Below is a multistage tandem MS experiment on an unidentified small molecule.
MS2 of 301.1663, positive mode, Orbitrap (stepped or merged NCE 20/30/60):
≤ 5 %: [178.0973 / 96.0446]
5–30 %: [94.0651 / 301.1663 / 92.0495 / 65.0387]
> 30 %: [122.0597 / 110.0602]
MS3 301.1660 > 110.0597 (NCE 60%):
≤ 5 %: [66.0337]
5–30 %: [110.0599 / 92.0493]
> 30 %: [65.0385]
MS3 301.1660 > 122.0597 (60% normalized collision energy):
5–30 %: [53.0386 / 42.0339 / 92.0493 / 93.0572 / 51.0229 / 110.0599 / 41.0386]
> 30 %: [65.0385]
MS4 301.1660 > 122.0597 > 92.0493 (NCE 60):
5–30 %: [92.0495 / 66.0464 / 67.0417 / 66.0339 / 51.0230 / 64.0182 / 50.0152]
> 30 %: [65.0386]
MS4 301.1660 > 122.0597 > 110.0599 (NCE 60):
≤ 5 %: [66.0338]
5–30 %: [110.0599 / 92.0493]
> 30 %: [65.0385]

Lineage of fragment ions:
C16H21N4O2+ -(C10H13N3O)-> C6H8NO+
C16H21N4O2+ -(C9H13N3O)-> C7H8NO+ -(CH2O)-> C6H6N+
C16H21N4O2+ -(C9H13N3O)-> C7H8NO+ -(C)-> C6H8NO+
Question: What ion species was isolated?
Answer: [M+H]+
Question: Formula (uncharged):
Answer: C16H20N4O2
Question: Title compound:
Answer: N-[(2-METHOXYPYRIDIN-3-YL)METHYL]-N-METHYL-4,5,6,7-TETRAHYDRO-1H-INDAZOLE-3-CARBOXAMIDE
Question: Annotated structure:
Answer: COc1ncccc1CN(C)C(=O)c1n[nH]c2c1CCCC2
